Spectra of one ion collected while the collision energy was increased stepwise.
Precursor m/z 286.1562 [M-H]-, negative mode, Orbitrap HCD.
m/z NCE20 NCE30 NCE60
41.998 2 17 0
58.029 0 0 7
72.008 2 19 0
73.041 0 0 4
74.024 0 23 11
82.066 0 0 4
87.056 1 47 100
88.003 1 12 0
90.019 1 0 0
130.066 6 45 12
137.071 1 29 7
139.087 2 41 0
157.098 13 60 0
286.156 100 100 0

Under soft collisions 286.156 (C16H20N3O2-) leads; under hard collisions 87.056 (C3H7N2O-) leads.
fragments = 157.098 C7H13N2O2-; 139.087 C7H11N2O-; 137.071 C7H9N2O-; 130.066 C9H8N-; 87.056 C3H7N2O-; 41.998 CNO-
formula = C16H21N3O2
smiles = NC(Cc1c[nH]c2ccccc12)C(=O)N1CCCC(O)C1
